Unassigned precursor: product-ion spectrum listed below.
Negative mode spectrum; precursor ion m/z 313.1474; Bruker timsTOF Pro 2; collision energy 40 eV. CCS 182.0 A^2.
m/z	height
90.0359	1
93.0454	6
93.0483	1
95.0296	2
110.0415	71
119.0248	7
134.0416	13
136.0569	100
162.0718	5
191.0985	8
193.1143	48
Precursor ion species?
[M-H]-
Empirical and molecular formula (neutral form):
C17H19FN4O
Name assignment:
4-[(4-fluorophenyl)amino]-N-(pyridin-4-yl)piperidine-1-carboxamide
What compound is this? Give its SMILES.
O=C(Nc1ccncc1)N1CCC(Nc2ccc(F)cc2)CC1
